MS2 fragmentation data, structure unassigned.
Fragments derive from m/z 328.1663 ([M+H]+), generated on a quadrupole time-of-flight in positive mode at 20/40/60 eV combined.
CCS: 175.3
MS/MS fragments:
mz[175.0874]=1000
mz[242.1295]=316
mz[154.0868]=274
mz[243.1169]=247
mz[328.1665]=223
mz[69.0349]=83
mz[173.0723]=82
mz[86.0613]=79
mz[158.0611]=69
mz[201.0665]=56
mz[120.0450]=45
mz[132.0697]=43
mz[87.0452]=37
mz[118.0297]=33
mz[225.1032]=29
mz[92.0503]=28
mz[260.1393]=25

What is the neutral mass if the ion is [M+H]+? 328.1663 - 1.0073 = 327.1590 Da.
10 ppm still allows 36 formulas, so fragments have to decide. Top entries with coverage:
C18H21N3O3 +2.2 ppm, 100%
C12H22N7O2P +5.4 ppm, 100%
C11H18FN9O2 +7.0 ppm, 88%
Tie-break: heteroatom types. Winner C18H21N3O3 (+2.2 ppm, RDBE 10); runner-up C12H22N7O2P needs more element kinds.
Which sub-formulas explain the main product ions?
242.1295 C14H16N3O+, loss of C4H6O2
201.0665 C11H9N2O2+, loss of C7H13NO
175.0874 C10H11N2O+, loss of C8H11NO2
173.0723 C10H9N2O+, loss of C8H13NO2
158.0611 C10H8NO+, loss of C8H14N2O2
154.0868 C8H12NO2+, loss of C10H10N2O
120.0450 C7H6NO+, loss of C11H16N2O2
86.0613 C4H8NO+, loss of C14H14N2O2
69.0349 C4H5O+, loss of C14H17N3O2
Fragment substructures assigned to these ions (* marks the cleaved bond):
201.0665 *C(=O)Nc1cccc(-c2ncc(C)o2)c1
175.0874 *Nc1cccc(-c2ncc(C)o2)c1
173.0723 *Nc1cccc(-c2ncc(C)o2)c1
158.0611 *c1cccc(-c2ncc(C)o2)c1
Confirmed: O=C(CCCNC(=O)C1CC1)Nc1cccc(-c2ncc(C)o2)c1 (C18H21N3O3).
